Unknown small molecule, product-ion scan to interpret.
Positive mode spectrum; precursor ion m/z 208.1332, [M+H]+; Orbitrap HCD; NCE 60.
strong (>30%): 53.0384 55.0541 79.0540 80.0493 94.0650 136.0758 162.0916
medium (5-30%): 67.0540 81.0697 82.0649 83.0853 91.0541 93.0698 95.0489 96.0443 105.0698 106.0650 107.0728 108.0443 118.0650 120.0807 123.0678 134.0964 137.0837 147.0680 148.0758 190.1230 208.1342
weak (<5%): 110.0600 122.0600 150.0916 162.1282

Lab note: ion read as [M+H]+, so M = 208.1332 - 1.0073 = 207.1259 Da.
3 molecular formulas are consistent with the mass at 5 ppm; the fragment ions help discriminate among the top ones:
C12H17NO2 0.0 ppm, 100%
C5H17N7S -3.3 ppm, 31%
C7H18ClN5 +4.1 ppm, 44%
The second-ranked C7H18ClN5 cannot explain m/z 120.0807, whereas C12H17NO2 assigns it as C8H10N+.
Chosen: C12H17NO2. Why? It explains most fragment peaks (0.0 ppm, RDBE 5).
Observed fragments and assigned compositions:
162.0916 C10H12NO+, loss of C2H6O
136.0758 C8H10NO+, loss of C4H8O
94.0650 C6H8N+, loss of C6H10O2
55.0541 C4H7+, loss of C8H11NO2
53.0384 C4H5+, loss of C8H13NO2
Chemical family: Pyridines and derivatives / Hydropyridines
Result: Ciclopirox | C12H17NO2 | Cc1cc(C2CCCCC2)n(O)c(=O)c1
